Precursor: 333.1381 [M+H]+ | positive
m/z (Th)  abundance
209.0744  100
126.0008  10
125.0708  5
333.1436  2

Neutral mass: 332.1307
Which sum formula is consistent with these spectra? C16H20N4O2S
In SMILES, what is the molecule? n1c(C)cc(C)nc1OC1CCCN(C(=O)c2scnc2C)C1
Which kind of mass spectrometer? Orbitrap ID-X
Which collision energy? 20% (normalized)
